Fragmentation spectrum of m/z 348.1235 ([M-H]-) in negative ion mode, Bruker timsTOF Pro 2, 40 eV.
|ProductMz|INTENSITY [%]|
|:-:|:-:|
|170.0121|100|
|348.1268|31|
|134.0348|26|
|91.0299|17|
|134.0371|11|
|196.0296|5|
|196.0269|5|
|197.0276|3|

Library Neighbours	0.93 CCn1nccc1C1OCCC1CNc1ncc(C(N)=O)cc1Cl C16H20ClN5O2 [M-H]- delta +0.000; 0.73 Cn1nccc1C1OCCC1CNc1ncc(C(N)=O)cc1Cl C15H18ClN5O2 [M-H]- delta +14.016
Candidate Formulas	C16H20ClN5O2 (+0.6 ppm), C12H25ClFNO7 (+1.2 ppm), C14H25ClN3O3P (-4.1 ppm), C15H25Cl2N3O2 (-4.6 ppm); 70 CHNOPSFCl formulas within 10 ppm
Formula	C16H20ClN5O2
Smiles	CCn1cc(C2OCCCC2Nc2ncc(C(N)=O)cc2Cl)cn1
